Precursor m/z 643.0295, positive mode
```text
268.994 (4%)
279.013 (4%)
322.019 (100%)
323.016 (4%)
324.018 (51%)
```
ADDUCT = [2M+H]+
FORMULA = C13H12BrN3O2
PRECURSOR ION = C26H25Br2N6O4+
FRAGMENTS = 322.019 C13H13BrN3O2+, 279.013 C12H12BrN2O+, 268.994 C10H10BrN2O2+
GROUPS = imide; nitrile; urea; benzene ring; aryl bromide
SMILES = N#CCCN1C(=O)CC(c2cccc(Br)c2)NC1=O
INSTRUMENT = Bruker timsTOF Pro 2
COLLISION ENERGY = 20 eV
CCS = 213.2
